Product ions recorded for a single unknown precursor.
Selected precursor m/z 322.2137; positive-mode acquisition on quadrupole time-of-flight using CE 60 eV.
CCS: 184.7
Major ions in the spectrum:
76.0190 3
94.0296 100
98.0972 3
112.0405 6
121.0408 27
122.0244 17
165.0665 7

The [M+H]+ assignment implies a neutral mass of 322.2137 - 1.0073 = 321.2064 Da.
My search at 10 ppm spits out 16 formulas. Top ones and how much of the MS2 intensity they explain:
C17H27N3O3 +3.7 ppm, 100%
C15H24FN7 -4.0 ppm, 81%
C22H27NO -8.8 ppm, 65%
C14H29ClFN5 -9.7 ppm, 94%
Annotation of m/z 165.0665 as C8H9N2O2+ requires C17H27N3O3; C14H29ClFN5 cannot supply it.
The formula C17H27N3O3 best accounts for the observed fragments, at +3.7 ppm and RDBE 6.
Formulas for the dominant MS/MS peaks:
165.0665 C8H9N2O2+, loss of C9H19NO
122.0244 C6H4NO2+, loss of C11H24N2O
121.0408 C6H5N2O+, loss of C11H23NO2
98.0972 C6H12N+, loss of C11H16N2O3
94.0296 C5H4NO+, loss of C12H24N2O2
We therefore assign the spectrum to CC(C)Oc1ccc(C(=O)N2CC(C)N(CCO)C(C)C2)nc1, a compound of formula C17H27N3O3.
